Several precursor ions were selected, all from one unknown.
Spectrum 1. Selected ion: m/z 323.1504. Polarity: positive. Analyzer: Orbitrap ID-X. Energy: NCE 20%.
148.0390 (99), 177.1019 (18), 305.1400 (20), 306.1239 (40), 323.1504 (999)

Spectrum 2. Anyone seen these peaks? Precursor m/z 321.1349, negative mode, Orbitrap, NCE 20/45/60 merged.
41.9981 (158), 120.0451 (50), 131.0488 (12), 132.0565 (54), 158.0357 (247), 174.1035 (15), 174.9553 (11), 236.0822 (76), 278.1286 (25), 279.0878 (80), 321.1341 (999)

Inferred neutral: 322.1431 from 323.1504 as [M+H]+; 322.1422 from 321.1349 as [M-H]-
Assigned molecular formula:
C18H18N4O2
Which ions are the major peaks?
from the [M+H]+ precursor, 306.1239 C18H16N3O2+, 148.0390 C8H6NO2+
Chemical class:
Organoheterocyclic compounds > Benzimidazoles
Inferred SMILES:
CCCn1c(NC(=O)c2cccc(C(N)=O)c2)nc2ccccc21
Which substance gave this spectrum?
Takinib
